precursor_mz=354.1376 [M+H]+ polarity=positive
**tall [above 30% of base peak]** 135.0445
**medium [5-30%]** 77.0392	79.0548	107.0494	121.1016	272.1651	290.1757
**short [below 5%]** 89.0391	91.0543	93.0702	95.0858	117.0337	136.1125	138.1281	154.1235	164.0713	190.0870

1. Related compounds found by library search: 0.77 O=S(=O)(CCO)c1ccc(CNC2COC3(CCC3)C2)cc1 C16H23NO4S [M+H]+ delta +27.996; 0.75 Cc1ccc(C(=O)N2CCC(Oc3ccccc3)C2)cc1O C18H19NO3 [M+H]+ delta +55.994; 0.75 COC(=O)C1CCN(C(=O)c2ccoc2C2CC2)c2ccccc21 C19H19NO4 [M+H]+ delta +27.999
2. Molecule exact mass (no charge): 353.1297
3. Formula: C17H23NO5S
4. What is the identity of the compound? 3-{[({1-oxaspiro[4.4]nonan-2-yl}methyl)sulfamoyl]methyl}benzoic acid
5. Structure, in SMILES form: O=C(O)c1cccc(CS(=O)(=O)NCC2CCC3(CCCC3)O2)c1
6. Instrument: Bruker timsTOF Pro 2
7. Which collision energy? stepped 20/40/60 eV
8. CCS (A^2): 178.4
